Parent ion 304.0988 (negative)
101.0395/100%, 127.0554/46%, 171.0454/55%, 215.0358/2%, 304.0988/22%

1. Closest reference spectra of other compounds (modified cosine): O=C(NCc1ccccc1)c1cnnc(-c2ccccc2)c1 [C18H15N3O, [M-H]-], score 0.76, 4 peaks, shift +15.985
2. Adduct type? [M-H]-
3. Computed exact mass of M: 305.1052
4. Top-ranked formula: C19H15NO3
5. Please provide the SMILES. Cc1cccc(NC(=O)c2ccc(C(=O)c3ccccc3)o2)c1
6. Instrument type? Orbitrap ID-X, MSn scans merged into one pseudo-MS2
7. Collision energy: stepped or merged NCE 20/30/40/60
